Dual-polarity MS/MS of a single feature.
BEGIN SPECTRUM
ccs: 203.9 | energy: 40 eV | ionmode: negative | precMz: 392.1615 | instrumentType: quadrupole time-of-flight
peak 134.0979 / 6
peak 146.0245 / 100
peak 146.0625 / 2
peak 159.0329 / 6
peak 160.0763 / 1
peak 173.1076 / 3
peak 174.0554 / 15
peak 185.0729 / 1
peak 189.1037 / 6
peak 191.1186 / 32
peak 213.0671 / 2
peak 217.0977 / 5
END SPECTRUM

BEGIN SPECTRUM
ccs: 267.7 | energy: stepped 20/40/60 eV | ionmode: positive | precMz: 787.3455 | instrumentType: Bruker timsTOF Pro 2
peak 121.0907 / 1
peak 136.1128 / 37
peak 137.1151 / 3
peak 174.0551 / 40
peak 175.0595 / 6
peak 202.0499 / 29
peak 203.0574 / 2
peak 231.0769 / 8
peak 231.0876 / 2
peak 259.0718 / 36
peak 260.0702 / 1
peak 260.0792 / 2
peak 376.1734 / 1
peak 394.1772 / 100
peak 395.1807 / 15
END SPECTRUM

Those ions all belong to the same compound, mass 393.1688 from 392.1615 as [M-H]-; 393.1691 from 787.3455 as [2M+H]+.
{"formula": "C22H23N3O4", "fragments": "from the [2M+H]+ precursor, 394.1772 C22H24N3O4+; 259.0718 C13H11N2O4+; 202.0499 C11H8NO3+; 174.0551 C10H8NO2+; 136.1128 C9H14N+", "smiles": "Cc1cc(C)c(NC(=O)CNC(=O)C(C)N2C(=O)c3ccccc3C2=O)c(C)c1"}
